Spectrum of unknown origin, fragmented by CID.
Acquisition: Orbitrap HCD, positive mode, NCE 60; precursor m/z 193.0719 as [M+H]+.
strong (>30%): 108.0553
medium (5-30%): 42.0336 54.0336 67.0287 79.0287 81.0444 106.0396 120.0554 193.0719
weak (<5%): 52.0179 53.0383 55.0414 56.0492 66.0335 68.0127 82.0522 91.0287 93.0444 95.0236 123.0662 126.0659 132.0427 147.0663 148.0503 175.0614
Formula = C8H8N4O2
Smiles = Cn1ccc(-n2cnc(C(=O)O)c2)n1
